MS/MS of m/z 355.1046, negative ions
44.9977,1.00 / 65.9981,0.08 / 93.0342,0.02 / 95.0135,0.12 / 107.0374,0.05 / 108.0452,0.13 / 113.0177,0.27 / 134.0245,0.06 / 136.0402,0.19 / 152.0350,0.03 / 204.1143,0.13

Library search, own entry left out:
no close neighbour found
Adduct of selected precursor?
[M+HCOO]-
Formula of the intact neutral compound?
C16H14N4O3
The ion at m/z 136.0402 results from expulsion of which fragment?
C10H9N3O3
What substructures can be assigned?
urea; benzene ring; pyridine; pyrazole
Molecular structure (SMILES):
O=C(NCc1cnn2ccccc12)Nc1ccc2c(c1)OCO2
Instrument:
Orbitrap ID-X
Collision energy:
60% (normalized)
